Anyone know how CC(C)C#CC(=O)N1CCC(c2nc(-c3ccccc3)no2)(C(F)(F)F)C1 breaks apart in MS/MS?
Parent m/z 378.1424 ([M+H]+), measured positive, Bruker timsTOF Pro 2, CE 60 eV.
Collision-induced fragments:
65.039   76
67.054   100
77.020   4
77.039   16
95.049   51
98.041   7
118.048   9
119.033   2
137.022   2
145.041   10
146.042   34
